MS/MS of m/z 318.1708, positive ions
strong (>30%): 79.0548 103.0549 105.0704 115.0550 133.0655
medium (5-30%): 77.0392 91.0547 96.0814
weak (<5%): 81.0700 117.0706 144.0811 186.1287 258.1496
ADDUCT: [M+H]+
NEUTRAL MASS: 317.1627
CANDIDATE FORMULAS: C13H26F3NO2S (-0.4 ppm), C18H23NO4 (+2.6 ppm), C8H24FN7O3S (-3.2 ppm), C8H21F2N7O4 (+3.8 ppm), C16H20FN5O (-5.2 ppm); 25 CHNOPSFCl formulas within 10 ppm
FORMULA: C18H23NO4
DIAGNOSTIC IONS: 91.0547 = benzyl/tropylium, 77.0392 = phenyl
SMILES: O=C(O)CCC1CCCN(C(=O)C2OCCc3ccccc32)C1
INSTRUMENT: Bruker timsTOF Pro 2
COLLISION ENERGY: 60 eV
CCS: 171.5
